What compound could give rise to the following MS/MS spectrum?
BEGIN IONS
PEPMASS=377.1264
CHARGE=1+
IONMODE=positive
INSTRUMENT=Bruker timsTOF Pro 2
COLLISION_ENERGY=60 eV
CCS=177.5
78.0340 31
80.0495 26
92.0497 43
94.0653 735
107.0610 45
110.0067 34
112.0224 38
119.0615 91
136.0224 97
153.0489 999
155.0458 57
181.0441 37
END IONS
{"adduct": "[M+H]+", "formula": "C15H19F3N4O2S", "smiles": "Cc1cc(C)nc(SCC(=O)N2CCCC2C(=O)NCC(F)(F)F)n1"}
